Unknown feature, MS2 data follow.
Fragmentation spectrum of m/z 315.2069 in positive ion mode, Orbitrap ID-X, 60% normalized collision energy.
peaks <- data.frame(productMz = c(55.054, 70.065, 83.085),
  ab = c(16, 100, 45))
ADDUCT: [M+H]+
NEUTRAL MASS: 314.1994
PRECURSOR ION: C19H27N2O2+
FRAGMENTS: 83.085 C6H11+, 70.065 C4H8N+, 55.054 C4H7+
DIAGNOSTIC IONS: 70.065 = pyrrolinium (proline/pyrrolidine immonium)
FORMULA: C19H26N2O2
RDBE: 8
GROUPS: amide, benzene ring, pyrrolidine
SMILES: O=C(NCc1ccccc1)C1CCCN1C(=O)C1CCCCC1
